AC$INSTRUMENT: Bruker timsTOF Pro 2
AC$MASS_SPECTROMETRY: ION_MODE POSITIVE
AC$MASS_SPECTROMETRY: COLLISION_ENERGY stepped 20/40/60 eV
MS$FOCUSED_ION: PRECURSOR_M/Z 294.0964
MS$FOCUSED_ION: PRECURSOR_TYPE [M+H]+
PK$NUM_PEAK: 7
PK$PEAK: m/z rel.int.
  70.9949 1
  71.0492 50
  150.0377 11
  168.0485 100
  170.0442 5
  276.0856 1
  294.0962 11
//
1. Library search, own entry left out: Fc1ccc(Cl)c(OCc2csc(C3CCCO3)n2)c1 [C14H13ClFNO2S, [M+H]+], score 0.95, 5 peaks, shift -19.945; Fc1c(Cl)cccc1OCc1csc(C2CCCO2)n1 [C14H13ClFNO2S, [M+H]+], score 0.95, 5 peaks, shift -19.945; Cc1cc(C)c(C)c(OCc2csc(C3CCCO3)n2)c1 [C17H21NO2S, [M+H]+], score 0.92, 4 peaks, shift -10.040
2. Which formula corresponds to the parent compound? C15H16FNO2S
3. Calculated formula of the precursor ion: C15H17FNO2S+
4. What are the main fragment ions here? 150.0377 C8H8NS+, 71.0492 C4H7O+
5. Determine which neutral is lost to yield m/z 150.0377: C7H9FO2
6. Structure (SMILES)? Cc1ccc(OCc2csc(C3CCCO3)n2)cc1F
